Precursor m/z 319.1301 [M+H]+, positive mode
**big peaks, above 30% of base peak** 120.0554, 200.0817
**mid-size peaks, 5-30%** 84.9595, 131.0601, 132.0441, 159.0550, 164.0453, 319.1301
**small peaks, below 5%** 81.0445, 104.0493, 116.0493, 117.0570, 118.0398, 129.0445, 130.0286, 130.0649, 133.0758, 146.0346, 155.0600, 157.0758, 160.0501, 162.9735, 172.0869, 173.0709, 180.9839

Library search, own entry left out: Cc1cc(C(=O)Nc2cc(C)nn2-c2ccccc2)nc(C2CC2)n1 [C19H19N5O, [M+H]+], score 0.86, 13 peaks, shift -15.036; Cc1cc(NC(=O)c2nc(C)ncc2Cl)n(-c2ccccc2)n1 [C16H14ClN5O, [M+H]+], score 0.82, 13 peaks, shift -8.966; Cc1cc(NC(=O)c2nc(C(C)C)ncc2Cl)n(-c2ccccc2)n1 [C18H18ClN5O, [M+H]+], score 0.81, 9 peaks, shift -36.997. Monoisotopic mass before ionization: 318.1229. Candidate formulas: C17H14N6O (-0.3 ppm), C22H16F2 (+2.6 ppm), C16H27ClS2 (-4.5 ppm); 30 CHNOPSFCl formulas within 5 ppm. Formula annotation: C17H14N6O. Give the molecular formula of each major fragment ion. 200.0817 C11H10N3O+; 146.0346 C7H4N3O+; 120.0554 C6H6N3+; 118.0398 C6H4N3+; 81.0445 C4H5N2+. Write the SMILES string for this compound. Cc1cc(NC(=O)c2ccc3nccn3n2)n(-c2ccccc2)n1. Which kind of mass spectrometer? Orbitrap ID-X. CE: NCE 45%.
